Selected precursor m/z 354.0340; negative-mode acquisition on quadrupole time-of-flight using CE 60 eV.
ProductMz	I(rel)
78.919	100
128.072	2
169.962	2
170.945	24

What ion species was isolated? [M-H]-. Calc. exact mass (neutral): 355.0419. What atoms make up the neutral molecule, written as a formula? C15H18BrNO4. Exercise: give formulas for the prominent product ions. 170.945 C6H4BrO-; 78.919 Br-. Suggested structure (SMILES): CC(Oc1cccc(Br)c1)C(=O)N1CCC(C)(C(=O)O)C1.
